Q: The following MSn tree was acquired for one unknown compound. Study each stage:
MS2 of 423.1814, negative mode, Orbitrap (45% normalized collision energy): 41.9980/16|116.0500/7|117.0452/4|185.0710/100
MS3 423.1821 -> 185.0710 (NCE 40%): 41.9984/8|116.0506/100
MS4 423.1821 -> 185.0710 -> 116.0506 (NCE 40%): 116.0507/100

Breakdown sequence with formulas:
C26H23N4O2- -(C15H14N2O)-> C11H9N2O- -(C3H3NO)-> C8H6N-
adduct	[M-H]-
formula	C26H24N4O2
smiles	COCCn1c(C(=O)NC(c2ccccc2)c2nc3ccccc3[nH]2)cc2ccccc21
